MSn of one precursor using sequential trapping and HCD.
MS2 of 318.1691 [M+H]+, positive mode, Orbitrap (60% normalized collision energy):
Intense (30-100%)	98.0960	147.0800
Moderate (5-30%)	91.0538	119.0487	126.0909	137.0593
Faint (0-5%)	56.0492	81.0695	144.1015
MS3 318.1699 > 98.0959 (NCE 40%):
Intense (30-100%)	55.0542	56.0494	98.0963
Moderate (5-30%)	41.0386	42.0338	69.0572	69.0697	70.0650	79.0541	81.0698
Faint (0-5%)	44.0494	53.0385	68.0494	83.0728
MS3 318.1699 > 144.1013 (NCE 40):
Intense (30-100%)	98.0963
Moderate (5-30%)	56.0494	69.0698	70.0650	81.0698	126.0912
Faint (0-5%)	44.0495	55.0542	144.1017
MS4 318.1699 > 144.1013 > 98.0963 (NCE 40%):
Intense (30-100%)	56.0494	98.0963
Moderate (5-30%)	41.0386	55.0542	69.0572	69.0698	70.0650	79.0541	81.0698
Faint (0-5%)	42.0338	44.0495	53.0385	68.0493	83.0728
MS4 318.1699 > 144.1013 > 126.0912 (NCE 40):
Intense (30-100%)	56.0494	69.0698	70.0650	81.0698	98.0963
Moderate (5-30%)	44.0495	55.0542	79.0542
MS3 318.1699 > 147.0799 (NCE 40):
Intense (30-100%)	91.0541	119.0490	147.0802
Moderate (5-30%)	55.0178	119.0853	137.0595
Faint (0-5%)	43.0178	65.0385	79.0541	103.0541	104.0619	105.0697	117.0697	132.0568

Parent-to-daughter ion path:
C18H24NO4+ -(C12H12O4)-> C6H12N+
C18H24NO4+ -(C11H10O2)-> C7H14NO2+ -(CH2O2)-> C6H12N+
C18H24NO4+ -(C11H10O2)-> C7H14NO2+ -(H2O)-> C7H12NO+
C18H24NO4+ -(C8H13NO3)-> C10H11O+
formula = C18H23NO4
smiles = C(C(=O)N1CC(C)CC(C(=O)O)C1)c1ccc2c(c1)CCCO2
